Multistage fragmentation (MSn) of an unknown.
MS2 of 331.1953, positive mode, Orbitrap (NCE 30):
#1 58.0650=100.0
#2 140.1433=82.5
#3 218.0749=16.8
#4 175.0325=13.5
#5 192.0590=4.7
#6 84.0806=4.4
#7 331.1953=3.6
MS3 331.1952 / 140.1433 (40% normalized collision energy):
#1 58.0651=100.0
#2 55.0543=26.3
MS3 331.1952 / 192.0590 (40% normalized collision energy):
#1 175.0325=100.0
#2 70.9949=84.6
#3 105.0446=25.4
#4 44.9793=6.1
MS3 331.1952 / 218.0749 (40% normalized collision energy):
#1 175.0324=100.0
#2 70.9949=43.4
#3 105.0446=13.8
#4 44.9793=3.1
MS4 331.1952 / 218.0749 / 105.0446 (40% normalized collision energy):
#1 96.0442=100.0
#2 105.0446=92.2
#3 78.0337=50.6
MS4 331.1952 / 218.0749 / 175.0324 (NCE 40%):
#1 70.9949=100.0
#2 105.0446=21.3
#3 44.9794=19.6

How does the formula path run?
C18H27N4S+, minus C9H9N3S gives C9H18N+
C18H27N4S+, minus C9H17N gives C9H10N3S+
C18H27N4S+, minus C7H15N gives C11H12N3S+, minus C2H5N gives C9H7N2S+
{"adduct": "[M+H]+", "formula": "C18H26N4S", "name": "2,2,6,6-tetramethyl-N-{[2-(pyridin-2-yl)-1,3-thiazol-4-yl]methyl}piperidin-4-amine", "smiles": "CC1(C)CC(NCc2csc(-c3ccccn3)n2)CC(C)(C)N1"}
